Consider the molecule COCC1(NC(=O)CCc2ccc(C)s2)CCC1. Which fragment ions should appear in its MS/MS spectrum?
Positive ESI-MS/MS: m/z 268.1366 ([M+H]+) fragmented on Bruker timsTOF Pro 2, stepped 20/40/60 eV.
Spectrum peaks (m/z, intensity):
Abundant (above 30% of base peak) at m/z 84.082 [C5H10N+] 111.027 [C6H7S+] 116.108 [C6H14NO+].
Less abundant (5-30%) at m/z 67.055 [C5H7+] 77.040 99.081 [C6H11O+] 236.111 [C13H18NOS+] 268.137 [C14H22NO2S+].
Low abundance (below 5%) at m/z 78.047 153.038 [C8H9OS+] 170.064 [C8H12NOS+].
